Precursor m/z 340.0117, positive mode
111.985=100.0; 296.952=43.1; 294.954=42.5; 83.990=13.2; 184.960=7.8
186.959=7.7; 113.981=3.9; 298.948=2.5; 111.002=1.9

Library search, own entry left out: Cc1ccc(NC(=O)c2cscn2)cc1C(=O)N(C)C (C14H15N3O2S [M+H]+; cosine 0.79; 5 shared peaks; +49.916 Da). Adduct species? [M+H]+. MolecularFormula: C13H14BrN3OS. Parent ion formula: C13H15BrN3OS+. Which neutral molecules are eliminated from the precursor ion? C2H7N (dimethylamine or ethylamine) to 294.954. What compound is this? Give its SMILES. CN(C)Cc1ccc(NC(=O)c2cscn2)cc1Br. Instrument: Bruker timsTOF Pro 2. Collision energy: stepped 20/40/60 eV. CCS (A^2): 171.5.
